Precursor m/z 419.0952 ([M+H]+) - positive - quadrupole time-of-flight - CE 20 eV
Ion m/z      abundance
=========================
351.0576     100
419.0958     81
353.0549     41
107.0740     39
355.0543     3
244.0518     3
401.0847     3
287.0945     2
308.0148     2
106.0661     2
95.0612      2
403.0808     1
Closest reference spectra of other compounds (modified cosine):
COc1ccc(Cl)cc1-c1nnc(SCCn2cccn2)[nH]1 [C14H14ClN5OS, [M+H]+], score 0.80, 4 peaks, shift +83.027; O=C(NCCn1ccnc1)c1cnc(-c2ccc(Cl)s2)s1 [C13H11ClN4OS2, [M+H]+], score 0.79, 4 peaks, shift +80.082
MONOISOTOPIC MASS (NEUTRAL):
418.0866
Formulas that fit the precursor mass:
C24H16ClFN2O2 (-1.2 ppm), C10H21ClFN8O3PS (+2.8 ppm), C19H19ClN4O3S (+3.1 ppm); 270 CHNOPSFCl formulas within 10 ppm
What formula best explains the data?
C19H19ClN4O3S
Major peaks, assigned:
351.0576 C16H16ClN2O3S+; 107.0740 C7H9N+
Best-matching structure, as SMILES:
CN(c1ccccc1)S(=O)(=O)c1ccc(Cl)c(C(=O)NCCn2cccn2)c1
